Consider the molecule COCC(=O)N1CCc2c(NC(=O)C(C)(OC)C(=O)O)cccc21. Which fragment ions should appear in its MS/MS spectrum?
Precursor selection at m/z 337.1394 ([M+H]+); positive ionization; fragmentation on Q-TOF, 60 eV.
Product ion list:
Large (30-100%): 135.093 [C8H11N2+]; 147.093 [C9H11N2+]
Medium (5-30%): 130.066 [C9H8N+]; 145.078 [C9H9N2+]; 157.077 [C10H9N2+]; 185.072 [C11H9N2O+]; 187.088 [C11H11N2O+]
CCS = 182.1
